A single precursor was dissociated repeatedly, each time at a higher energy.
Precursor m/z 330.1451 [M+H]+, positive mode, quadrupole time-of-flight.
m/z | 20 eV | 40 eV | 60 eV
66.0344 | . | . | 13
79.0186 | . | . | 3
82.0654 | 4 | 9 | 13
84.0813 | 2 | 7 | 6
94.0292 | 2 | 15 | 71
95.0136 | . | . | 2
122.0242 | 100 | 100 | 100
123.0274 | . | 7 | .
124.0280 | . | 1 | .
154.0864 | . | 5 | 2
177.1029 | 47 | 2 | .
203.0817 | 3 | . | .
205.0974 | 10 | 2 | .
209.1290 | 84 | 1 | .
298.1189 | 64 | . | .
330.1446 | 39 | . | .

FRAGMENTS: 298.1189 C16H16N3O3+, 209.1290 C11H17N2O2+, 205.0974 C11H13N2O2+, 177.1029 C10H13N2O+, 122.0242 C6H4NO2+, 94.0292 C5H4NO+, 82.0654 C5H8N+, 66.0344 C4H4N+
FORMULA: C17H19N3O4
SMILES: Oc1ccc(C(=O)N2CCC(n3cccc3C(=O)OC)CC2)cn1
